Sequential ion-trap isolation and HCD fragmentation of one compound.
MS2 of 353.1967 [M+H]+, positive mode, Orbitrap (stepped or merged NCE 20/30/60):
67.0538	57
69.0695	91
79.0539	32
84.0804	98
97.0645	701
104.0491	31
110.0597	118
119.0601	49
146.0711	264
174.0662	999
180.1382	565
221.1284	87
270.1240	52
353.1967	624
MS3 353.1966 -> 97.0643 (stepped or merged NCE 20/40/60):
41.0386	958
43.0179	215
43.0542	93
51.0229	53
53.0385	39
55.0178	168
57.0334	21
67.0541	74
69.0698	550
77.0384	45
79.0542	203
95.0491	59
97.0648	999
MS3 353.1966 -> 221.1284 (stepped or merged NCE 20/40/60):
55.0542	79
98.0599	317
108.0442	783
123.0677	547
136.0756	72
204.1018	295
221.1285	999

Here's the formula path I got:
C20H25N4O2+ -(C14H16N4O)-> C6H9O+
{"formula": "C20H24N4O2", "smiles": "CC1(C)CC1C(=O)N1CCC(Oc2ncc(-c3ccncc3)cn2)CC1", "name": "2-{[1-(2,2-dimethylcyclopropanecarbonyl)piperidin-4-yl]oxy}-5-(pyridin-4-yl)pyrimidine"}
